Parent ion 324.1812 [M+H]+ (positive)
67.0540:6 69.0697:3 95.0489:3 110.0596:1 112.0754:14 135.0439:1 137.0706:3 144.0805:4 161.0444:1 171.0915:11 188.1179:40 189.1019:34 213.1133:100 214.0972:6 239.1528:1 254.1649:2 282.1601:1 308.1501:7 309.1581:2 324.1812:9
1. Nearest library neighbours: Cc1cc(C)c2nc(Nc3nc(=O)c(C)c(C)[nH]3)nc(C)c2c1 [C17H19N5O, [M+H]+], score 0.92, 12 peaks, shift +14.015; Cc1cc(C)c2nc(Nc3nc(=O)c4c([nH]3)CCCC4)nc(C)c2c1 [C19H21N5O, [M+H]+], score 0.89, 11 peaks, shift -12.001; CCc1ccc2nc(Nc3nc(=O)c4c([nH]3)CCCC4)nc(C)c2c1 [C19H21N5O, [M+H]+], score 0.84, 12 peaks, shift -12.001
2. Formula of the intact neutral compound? C18H21N5O
3. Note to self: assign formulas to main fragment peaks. 308.1501 C17H18N5O+; 188.1179 C11H14N3+; 171.0915 C11H11N2+
4. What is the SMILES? Cc1cc2nc(Nc3nc(=O)cc(C(C)C)[nH]3)nc(C)c2cc1C
5. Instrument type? Orbitrap ID-X
6. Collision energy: 60% (normalized)
